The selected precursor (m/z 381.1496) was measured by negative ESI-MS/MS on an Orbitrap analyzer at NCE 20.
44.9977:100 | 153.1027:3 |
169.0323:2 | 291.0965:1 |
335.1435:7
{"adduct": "[M+HCOO]-", "formula": "C17H24N2O3S", "precursor_ion": "C18H25N2O5S-", "fragments": "335.1435 C17H23N2O3S-", "groups": "amide; sulfone; secondary amine; benzene ring; pyrrolidine", "smiles": "CS(=O)(=O)c1ccccc1CCNC(=O)C12CCCC1NCC2"}
